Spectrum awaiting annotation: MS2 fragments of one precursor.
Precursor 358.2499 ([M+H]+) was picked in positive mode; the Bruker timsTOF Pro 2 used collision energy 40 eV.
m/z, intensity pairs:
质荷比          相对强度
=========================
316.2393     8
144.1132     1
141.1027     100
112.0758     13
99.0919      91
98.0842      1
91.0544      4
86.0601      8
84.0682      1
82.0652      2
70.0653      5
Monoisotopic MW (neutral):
357.2416
Formula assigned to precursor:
C21H32N3O2+
Can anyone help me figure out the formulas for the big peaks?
316.2393 C19H30N3O+; 141.1027 C7H13N2O+; 112.0758 C6H10NO+; 99.0919 C5H11N2+; 91.0544 C7H7+; 86.0601 C4H8NO+; 70.0653 C4H8N+
Calculated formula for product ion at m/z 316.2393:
C19H30N3O+
Which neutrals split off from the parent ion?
C2H2O (ketene) to 316.2393
What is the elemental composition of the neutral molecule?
C21H31N3O2
Degrees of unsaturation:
8
What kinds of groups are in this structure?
amide, tertiary amine, benzene ring, piperazine
Compound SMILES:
CC(=O)N1CCN(CC(=O)NCC2(c3ccccc3)CCCCC2)CC1
